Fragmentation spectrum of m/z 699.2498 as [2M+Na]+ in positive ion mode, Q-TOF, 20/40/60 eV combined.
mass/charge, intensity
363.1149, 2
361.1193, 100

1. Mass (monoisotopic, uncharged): 338.1300
2. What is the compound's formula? C16H22N2O4S
3. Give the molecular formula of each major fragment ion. 361.1193 C16H22N2NaO4S+
